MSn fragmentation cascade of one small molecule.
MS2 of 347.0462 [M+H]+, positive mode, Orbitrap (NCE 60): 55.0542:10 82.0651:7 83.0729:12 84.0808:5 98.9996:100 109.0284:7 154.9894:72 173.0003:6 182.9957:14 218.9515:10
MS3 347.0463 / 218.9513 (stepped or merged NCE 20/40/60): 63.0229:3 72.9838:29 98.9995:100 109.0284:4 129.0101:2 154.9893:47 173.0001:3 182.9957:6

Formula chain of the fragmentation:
C13H16ClN2O5S+, minus C6H12N2O gives C7H4ClO4S+
1. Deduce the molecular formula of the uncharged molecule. C13H15ClN2O5S
2. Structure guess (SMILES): S(=O)(=O)(c1ccc(C(=O)O)cc1Cl)N1CCCC(C(N)=O)C1
